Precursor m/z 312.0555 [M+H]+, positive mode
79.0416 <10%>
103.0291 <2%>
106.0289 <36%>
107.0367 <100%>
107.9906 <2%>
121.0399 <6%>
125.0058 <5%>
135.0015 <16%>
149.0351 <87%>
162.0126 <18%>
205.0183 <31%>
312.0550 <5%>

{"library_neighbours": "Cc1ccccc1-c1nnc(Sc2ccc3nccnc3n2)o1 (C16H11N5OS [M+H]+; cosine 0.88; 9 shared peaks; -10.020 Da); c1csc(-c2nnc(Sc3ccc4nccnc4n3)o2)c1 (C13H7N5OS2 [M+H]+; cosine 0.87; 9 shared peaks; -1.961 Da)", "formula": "C14H9N5O2S", "fragments": "162.0126 C7H4N3S+, 149.0351 C7H5N2O2+, 135.0015 C6H3N2S+, 121.0399 C6H5N2O+", "smiles": "Cc1occc1-c1nnc(Sc2ccc3nccnc3n2)o1", "instrument": "Bruker timsTOF Pro 2", "collision_energy": "20/40/60 eV combined", "ccs": "167.2"}
